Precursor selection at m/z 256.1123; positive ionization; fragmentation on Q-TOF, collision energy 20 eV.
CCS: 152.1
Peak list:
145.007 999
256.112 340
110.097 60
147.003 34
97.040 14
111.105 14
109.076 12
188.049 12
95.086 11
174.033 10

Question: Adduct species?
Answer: [M+H-NH3]+
Question: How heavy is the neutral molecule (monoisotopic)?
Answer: 272.1307
Question: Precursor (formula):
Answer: C11H18N3O2S+
Question: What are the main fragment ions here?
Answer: 145.007 C4H5N2O2S+, 110.097 C7H12N+
Question: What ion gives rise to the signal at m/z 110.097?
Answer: C7H12N+
Question: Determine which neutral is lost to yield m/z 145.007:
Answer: C7H13N
Question: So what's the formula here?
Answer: C11H20N4O2S
Question: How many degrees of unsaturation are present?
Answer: 4
Question: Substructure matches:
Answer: primary amine; sulfonamide; piperidine; pyrazole
Question: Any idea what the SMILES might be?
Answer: CC(N)C1CCCCN1S(=O)(=O)c1cnn(C)c1
